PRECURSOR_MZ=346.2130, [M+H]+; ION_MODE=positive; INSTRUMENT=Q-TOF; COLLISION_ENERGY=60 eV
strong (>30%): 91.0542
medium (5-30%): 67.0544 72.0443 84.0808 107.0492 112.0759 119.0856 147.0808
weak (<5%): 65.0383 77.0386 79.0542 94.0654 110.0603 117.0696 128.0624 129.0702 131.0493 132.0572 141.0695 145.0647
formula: C19H27N3O3
smiles: CC(NC(=O)C1CCN(C(=O)N(C)C)CC1)C1COc2ccccc21
